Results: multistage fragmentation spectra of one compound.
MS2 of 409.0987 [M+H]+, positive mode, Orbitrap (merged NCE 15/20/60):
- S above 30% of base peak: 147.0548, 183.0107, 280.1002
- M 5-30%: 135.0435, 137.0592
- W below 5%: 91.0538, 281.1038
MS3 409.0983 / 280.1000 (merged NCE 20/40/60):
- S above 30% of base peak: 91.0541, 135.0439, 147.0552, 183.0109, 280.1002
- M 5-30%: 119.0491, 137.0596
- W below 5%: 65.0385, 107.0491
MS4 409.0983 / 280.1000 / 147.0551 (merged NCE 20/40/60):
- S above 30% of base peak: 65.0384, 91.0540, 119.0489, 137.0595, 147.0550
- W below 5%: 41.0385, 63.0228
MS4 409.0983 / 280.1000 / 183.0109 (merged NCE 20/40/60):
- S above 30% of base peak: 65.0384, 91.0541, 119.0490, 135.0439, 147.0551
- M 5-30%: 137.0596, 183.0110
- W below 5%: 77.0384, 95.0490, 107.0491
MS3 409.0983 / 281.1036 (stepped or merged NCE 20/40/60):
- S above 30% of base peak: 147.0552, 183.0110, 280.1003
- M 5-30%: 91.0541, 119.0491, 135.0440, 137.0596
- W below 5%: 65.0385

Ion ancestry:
C19H22ClN2O4S+, minus C5H4ClNO gives C14H18NO3S+, minus C6H11N gives C8H7O3S+
Based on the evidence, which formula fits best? C19H21ClN2O4S. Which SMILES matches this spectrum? O=S(=O)(c1ccc2c(c1)CCO2)N1CCC(COc2ccncc2Cl)CC1.
